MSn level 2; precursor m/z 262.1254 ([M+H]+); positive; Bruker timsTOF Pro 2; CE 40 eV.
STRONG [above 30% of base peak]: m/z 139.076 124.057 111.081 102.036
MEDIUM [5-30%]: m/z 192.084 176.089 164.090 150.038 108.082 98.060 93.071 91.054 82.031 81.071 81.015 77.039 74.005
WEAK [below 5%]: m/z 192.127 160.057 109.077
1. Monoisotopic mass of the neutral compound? 261.1176
2. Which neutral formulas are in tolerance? C12H17F2NO3 (+1.8 ppm), C9H18F3NO4 (-2.6 ppm), C8H16FN7S (+3.6 ppm), C12H20FNO2S (-6.7 ppm), C10H17ClFN5 (+9.5 ppm); 11 CHNOPSFCl formulas within 10 ppm
3. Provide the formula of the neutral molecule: C12H17F2NO3
4. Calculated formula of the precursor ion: C12H18F2NO3+
5. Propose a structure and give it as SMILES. C=C(C)C1OCCC1C(=O)N1CC(OC(F)F)C1
